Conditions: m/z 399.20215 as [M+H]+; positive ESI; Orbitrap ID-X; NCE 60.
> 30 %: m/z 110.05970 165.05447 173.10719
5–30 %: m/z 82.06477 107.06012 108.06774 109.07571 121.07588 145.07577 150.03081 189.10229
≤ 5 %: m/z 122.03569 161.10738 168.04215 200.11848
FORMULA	C21H26N4O4
SMILES	COc1cccc(OC)c1C(=O)NCc1cccnc1N1CCC(C(N)=O)CC1
